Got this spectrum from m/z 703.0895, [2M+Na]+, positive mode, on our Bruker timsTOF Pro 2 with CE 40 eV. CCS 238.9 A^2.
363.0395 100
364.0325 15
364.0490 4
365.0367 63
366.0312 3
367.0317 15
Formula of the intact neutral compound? C14H14Cl2N4O2.
